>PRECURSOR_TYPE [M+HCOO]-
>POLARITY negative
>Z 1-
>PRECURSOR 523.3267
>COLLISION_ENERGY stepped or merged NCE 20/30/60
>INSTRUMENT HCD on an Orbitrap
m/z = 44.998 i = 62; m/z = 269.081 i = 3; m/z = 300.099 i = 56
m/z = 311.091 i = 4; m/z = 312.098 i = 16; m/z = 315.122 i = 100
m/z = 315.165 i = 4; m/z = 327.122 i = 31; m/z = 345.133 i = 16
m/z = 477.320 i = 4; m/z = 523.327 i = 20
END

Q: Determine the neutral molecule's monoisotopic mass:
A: 478.3294
Q: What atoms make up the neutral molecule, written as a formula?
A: C28H46O6
Q: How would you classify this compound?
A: Lipids and lipid-like molecules > Steroids and steroid derivatives > Bile acids, alcohols and derivatives
Q: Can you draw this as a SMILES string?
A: CC(C)C(C)CC(O)C(C)(O)C1CCC2(O)C3=CC(=O)C4CC(O)C(O)CC4(C)C3CCC12C
Q: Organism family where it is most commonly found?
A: Polyporaceae
